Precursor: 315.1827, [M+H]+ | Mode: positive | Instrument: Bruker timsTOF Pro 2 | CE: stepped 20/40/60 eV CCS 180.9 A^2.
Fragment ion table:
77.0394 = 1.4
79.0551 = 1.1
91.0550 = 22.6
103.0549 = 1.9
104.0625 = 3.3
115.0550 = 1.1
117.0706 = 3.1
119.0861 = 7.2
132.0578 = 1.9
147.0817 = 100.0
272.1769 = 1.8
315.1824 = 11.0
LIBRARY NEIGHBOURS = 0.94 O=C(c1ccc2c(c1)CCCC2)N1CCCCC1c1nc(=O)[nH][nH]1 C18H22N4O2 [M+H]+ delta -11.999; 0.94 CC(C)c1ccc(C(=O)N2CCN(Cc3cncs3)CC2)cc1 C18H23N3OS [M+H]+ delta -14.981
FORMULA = C17H22N4O2
FRAGMENTS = 147.0817 C10H11O+, 119.0861 C9H11+, 117.0706 C9H9+, 104.0625 C8H8+, 91.0550 C7H7+
DIAGNOSTIC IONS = 91.0550 = benzyl/tropylium
SMILES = CC(C)c1ccc(C(=O)N2CCC(c3nnc(N)o3)CC2)cc1
